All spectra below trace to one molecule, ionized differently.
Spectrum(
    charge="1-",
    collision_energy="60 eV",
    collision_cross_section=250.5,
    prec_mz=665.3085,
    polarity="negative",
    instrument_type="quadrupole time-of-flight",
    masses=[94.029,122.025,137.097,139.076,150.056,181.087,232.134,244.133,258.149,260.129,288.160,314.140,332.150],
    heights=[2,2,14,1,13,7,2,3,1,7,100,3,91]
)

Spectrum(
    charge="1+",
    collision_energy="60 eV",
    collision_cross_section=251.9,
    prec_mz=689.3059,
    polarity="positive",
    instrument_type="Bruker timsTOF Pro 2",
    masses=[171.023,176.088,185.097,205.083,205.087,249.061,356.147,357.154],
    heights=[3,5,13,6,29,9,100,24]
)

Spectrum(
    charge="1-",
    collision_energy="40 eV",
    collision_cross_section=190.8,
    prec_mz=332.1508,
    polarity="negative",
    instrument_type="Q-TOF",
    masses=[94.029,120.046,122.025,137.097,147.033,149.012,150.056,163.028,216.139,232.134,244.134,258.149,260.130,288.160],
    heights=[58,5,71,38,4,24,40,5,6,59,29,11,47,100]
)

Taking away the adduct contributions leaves 333.1579 from 665.3085 as [2M-H]-; 333.1583 from 689.3059 as [2M+Na]+; 333.1581 from 332.1508 as [M-H]-.
Question: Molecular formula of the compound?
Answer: C18H23NO5
Question: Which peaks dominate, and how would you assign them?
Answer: from the [2M+Na]+ precursor, 356.147 C18H23NNaO5+, 205.083 C10H14NaO3+
Question: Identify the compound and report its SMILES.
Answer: O=C(O)CC1(CC(=O)Nc2cccc3c2OCCO3)CCCCC1
